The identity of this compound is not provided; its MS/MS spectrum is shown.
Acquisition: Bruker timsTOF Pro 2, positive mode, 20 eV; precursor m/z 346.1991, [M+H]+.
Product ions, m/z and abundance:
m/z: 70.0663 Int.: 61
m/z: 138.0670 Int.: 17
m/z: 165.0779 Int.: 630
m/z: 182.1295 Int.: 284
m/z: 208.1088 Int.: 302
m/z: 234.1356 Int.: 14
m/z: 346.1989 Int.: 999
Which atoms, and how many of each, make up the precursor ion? C16H24N7O2+. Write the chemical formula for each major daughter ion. 208.1088 C10H14N3O2+; 182.1295 C9H16N3O+; 165.0779 C7H9N4O+; 70.0663 C4H8N+. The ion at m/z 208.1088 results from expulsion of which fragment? C6H10N4. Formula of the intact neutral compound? C16H23N7O2. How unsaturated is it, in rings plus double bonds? 9. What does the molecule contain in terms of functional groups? urea, pyrrolidine, pyrimidine. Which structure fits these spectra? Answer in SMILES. CC(C)c1nc(C2CCCN2C(=O)Nc2cnc(N(C)C)nc2)no1.
